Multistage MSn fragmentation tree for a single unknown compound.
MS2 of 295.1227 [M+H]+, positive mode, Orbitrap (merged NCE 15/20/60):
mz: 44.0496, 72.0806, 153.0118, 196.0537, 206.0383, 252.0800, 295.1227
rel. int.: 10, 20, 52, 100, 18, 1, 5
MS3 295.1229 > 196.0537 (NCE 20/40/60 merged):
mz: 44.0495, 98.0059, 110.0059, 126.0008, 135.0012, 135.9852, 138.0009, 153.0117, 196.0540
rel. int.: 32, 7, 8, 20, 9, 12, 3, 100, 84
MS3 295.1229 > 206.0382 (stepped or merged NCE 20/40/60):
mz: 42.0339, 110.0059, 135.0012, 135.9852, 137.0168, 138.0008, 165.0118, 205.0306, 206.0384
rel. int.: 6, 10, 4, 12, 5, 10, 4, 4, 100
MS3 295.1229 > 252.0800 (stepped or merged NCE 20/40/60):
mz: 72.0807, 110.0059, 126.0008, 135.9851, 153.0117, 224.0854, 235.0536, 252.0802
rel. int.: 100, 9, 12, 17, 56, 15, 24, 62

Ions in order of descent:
C13H19N4O2S+ -(C5H9NO)-> C8H10N3OS+
C13H19N4O2S+ -(C4H11NO)-> C9H8N3OS+
C13H19N4O2S+ -(C2H5N)-> C11H14N3O2S+
1. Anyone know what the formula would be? C13H18N4O2S
2. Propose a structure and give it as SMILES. CCCC(N)C(=O)N(C)Cc1nc(=O)c2sccc2[nH]1
